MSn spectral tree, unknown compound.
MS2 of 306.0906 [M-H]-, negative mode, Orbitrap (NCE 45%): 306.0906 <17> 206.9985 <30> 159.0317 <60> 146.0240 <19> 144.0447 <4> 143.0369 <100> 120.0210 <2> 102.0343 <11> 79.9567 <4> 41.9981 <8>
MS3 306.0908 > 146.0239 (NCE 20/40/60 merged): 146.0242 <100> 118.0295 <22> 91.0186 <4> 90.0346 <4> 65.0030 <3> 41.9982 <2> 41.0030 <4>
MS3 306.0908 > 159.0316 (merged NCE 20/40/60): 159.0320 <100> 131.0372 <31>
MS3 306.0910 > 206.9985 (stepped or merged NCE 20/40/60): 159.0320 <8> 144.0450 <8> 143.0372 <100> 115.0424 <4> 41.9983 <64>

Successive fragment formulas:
C14H16N3O3S- -(C5H11N2)-> C9H5NO3S-
Question: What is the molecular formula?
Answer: C14H17N3O3S
Question: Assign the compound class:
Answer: Organoheterocyclic compounds > Isoquinolines and derivatives > Isoquinolones and derivatives
Question: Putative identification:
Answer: Hydroxyfasudil
Question: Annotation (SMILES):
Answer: c12cccc(S(=O)(=O)N3CCCNCC3)c1cc[nH]c2=O
